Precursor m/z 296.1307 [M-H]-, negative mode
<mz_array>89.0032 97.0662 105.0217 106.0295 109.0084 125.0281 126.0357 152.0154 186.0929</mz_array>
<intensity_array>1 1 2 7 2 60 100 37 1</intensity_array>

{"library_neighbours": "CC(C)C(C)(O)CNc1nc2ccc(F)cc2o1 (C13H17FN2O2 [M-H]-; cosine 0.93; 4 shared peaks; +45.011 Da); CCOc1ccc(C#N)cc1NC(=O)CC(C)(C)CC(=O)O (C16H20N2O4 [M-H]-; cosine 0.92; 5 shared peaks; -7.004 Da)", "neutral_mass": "297.1376", "formula": "C15H20FNO4", "precursor_ion": "C15H19FNO4-", "smiles": "CCOc1cc(F)ccc1NC(=O)CC(C)(C)CC(=O)O", "instrument": "Bruker timsTOF Pro 2", "collision_energy": "60 eV", "ccs": "167.4"}
